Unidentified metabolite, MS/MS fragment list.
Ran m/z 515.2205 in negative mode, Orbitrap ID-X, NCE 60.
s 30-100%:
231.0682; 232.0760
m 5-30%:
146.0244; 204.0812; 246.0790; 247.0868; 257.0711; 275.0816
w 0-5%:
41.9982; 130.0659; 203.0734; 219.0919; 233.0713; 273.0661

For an [M-H]- ion, the uncharged species has mass 515.2205 + 1.0073 = 516.2278 Da.
Only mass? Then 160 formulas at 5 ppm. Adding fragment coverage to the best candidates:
C24H33F4N4O2P +0.1 ppm, 100%
C20H33FN8O5S -0.2 ppm, 100%
C23H30ClFN10O +0.2 ppm, 100%
C31H28N6O2 +0.8 ppm, 100%
Fragment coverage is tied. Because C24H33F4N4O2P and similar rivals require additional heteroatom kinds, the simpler C31H28N6O2 is chosen (+0.8 ppm; RDBE 21).
Sub-formulas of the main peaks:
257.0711 C17H9N2O-, loss of C14H18N4O
247.0868 C16H11N2O-, loss of C15H16N4O
232.0760 C16H10NO-, loss of C15H17N5O
204.0812 C15H10N-, loss of C16H17N5O2
146.0244 C8H4NO2-, loss of C23H23N5
The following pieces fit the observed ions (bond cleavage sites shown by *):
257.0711 *Cc1[nH]c2ccccc2c1C1NC(=O)c2ccc(*)cc21
247.0868 *c1ccc2c(c1)C(c1c(*)[nH]c3ccccc13)NC2=O
146.0244 *C1NC(=O)c2ccc(O)cc21
Compound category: Isoindoles and derivatives / Isoindolines
The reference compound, Cn1cnc(Cn2ccc3ccc(CNCc4[nH]c5ccccc5c4C4NC(=O)c5ccc(O)cc54)cc32)c1, has the formula C31H28N6O2.
